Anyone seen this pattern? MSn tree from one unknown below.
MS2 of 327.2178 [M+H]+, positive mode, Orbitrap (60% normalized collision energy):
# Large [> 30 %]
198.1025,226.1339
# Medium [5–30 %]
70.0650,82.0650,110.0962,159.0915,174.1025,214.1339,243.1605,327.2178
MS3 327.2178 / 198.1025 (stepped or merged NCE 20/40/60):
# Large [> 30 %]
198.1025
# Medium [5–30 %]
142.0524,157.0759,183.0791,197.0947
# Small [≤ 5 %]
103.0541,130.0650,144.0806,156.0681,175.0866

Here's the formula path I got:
C19H27N4O+, minus C7H15NO gives C12H12N3+
FORMULA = C19H26N4O
SMILES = Cc1cc(C)c2ccc(NC3CCN(C4CCOCC4)C3)nc2n1
NAME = 5,7-dimethyl-N-[1-(oxan-4-yl)pyrrolidin-3-yl]-1,8-naphthyridin-2-amine
